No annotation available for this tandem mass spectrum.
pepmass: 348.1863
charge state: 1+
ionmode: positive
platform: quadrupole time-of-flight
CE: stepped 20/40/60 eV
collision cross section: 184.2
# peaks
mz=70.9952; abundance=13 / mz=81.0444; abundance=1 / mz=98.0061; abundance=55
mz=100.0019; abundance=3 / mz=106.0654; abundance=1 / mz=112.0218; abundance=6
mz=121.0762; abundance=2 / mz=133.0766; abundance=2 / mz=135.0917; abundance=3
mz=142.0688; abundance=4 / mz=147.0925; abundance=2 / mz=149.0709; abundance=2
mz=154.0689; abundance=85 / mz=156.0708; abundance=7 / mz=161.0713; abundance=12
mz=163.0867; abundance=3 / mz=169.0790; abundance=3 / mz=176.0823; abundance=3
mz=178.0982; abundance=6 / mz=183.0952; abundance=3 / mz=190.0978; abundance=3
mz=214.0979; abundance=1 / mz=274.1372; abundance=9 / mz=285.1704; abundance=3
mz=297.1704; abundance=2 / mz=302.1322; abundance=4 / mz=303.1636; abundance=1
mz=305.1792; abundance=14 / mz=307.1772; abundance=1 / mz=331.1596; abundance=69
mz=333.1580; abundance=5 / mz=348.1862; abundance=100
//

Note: [M+H]+ assumed; M = 348.1863 - 1.0073 = 347.1790 Da.
Within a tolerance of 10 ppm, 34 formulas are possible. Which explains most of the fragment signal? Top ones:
C14H26FN5O2S -0.3 ppm, 80%
C15H30N3O2PS -1.8 ppm, 57%
C17H25N5OS +3.0 ppm, 93%
C17H25N5OS was retained as the molecular formula: +3.0 ppm, RDBE 8, best fragment agreement.
Fragment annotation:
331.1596 C17H23N4OS+, loss of ammonia (H3N)
305.1792 C16H25N4S+, loss of isocyanic acid (CHNO)
274.1372 C15H20N3S+, loss of C2H6N2O
161.0713 C9H9N2O+, loss of C8H17N3S
156.0708 C7H12N2S+, loss of C10H14N3O
154.0689 C8H12NS+, loss of C9H14N4O
98.0061 C4H4NS+, loss of C13H22N4O
Pretty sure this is CC(C)(C)c1nc(CNCC2CCn3ncc(C(N)=O)c3C2)cs1 - formula checks out as C17H25N5OS.
Heads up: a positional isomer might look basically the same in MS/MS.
